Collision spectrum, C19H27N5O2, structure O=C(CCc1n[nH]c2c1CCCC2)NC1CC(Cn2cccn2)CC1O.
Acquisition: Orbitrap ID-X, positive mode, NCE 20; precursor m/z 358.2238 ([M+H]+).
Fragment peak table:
69.0446 ... 3 <C3H5N2+>, 114.0913 ... 7 <C6H12NO+>,
147.0916 ... 10 <C9H11N2+>, 164.1182 ... 10 <C9H14N3+>,
165.1023 ... 3 <C9H13N2O+>, 177.1022 ... 100 <C10H13N2O+>,
182.1287 ... 65 <C9H16N3O+>, 194.1288 ... 2 <C10H16N3O+>,
340.2129 ... 17 <C19H26N5O+>, 358.2232 ... 46 <C19H28N5O2+>
